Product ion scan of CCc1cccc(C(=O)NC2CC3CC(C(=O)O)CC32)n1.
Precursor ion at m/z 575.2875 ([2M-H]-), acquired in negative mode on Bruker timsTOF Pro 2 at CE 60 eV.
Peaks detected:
m/e	RelativeIntensity
148.077	6
149.072	2
175.088	64
243.150	34
269.131	3
287.140	100
Collision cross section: 236.6
